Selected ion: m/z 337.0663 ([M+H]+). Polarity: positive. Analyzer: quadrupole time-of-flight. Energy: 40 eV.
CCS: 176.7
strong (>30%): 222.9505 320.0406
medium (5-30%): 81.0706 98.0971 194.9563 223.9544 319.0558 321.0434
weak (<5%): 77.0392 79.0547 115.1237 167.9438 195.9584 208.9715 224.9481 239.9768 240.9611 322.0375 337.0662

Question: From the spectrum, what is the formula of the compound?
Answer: C14H17BrN4O
Question: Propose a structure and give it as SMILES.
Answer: NCC1CCCCN1C(=O)c1cc(Br)cc2[nH]cnc12
